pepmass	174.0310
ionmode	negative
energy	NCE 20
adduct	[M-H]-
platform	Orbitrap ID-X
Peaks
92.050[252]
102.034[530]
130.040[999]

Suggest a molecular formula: C8H5N3O2
Fragmentation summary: 130.040 C7H4N3-
Which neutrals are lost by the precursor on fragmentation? CO2 (carbon dioxide) to 130.040
Annotation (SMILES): O=C(O)c1nnc2ccccc2n1
